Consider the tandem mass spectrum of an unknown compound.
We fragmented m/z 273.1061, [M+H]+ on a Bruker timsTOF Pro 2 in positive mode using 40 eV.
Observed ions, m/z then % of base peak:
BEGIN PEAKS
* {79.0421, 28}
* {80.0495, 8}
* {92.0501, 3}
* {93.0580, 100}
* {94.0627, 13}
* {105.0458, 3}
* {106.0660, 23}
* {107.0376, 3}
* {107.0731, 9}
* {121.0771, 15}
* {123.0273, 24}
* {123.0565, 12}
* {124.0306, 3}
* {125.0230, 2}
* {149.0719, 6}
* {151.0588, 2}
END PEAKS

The [M+H]+ assignment implies a neutral mass of 273.1061 - 1.0073 = 272.0988 Da.
Of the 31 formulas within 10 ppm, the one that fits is C15H16N2OS (+1.8 ppm, RDBE 9).
Reading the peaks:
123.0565 C6H7N2O+, loss of C9H10S
123.0273 C7H7S+, loss of C8H10N2O
121.0771 C7H9N2+, loss of C8H8OS
80.0495 C5H6N+, loss of C10H11NOS
79.0421 C5H5N+, loss of C10H12NOS
Fragment-to-structure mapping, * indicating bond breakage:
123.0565 *NC(=O)c1ccncc1
123.0273 *Sc1ccc(C)cc1
80.0495 *c1ccncc1
79.0421 *c1ccncc1
Assigned: N-{2-[(4-methylphenyl)sulfanyl]ethyl}pyridine-4-carboxamide / C15H16N2OS / Cc1ccc(SCCNC(=O)c2ccncc2)cc1
